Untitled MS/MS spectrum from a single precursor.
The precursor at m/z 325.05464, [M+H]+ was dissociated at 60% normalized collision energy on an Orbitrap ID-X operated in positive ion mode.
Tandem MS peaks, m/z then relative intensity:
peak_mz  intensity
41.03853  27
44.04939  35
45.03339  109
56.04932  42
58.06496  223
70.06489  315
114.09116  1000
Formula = C14H17BrN2O2
Smiles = OCCN(CCc1nc2cc(Br)ccc2o1)C1CC1
